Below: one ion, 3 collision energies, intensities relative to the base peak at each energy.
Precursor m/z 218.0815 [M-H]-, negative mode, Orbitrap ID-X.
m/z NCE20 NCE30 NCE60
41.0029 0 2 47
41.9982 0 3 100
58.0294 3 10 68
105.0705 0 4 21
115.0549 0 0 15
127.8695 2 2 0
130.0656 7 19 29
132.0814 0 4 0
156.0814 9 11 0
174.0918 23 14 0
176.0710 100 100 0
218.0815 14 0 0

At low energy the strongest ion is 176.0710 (C10H10NO2-), but at high energy 41.9982 (CNO-) outgrows it.
What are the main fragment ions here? 176.0710 C10H10NO2-, 174.0918 C11H12NO-, 156.0814 C11H10N-, 130.0656 C9H8N-, 115.0549 C9H7-, 105.0705 C8H9-, 58.0294 C2H4NO-, 41.9982 CNO-
Identify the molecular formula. C12H13NO3
Tentative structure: CC(=O)N1Cc2ccccc2CC1C(=O)O
